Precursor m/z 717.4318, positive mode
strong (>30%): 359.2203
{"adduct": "[2M+H]+", "formula": "C18H26N6O2", "precursor_ion": "C36H53N12O4+", "fragments": "359.2203 C18H27N6O2+", "instrument": "Bruker timsTOF Pro 2", "collision_energy": "20 eV", "ccs": "267.7"}
